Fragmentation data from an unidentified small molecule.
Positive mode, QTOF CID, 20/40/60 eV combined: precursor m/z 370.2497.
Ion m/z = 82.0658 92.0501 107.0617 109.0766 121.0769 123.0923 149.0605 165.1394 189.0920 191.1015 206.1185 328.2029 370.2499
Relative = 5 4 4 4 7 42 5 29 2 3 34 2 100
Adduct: [M+H]+
Formula: C22H31N3O2
Smiles: CC(C)C(NCc1ccc(N(C)C(C)C)nc1)c1ccc2c(c1)OCCO2
